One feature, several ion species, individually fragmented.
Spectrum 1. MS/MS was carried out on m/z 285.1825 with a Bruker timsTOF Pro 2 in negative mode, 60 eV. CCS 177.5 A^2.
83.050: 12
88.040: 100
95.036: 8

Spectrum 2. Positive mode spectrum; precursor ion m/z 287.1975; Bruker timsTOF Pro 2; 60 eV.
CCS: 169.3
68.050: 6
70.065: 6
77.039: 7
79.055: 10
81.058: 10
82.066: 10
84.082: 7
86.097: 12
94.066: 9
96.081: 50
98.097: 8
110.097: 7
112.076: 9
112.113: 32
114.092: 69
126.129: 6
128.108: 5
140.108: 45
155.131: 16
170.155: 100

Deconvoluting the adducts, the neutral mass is 286.1898 from 285.1825 as [M-H]-, 286.1902 from 287.1975 as [M+H]+.
Anyone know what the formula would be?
C14H26N2O4
Give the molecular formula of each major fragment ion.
from the [M+H]+ precursor, 170.155 C10H20NO+, 140.108 C8H14NO+, 114.092 C6H12NO+, 112.113 C7H14N+, 96.081 C6H10N+
Deduced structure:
N1(C(C(=O)NC(C)C(=O)O)C(C)C)CC(C)OC(C)C1
What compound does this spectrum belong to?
(2S)-2-[2-(2,6-dimethylmorpholin-4-yl)-3-methylbutanamido]propanoic acid
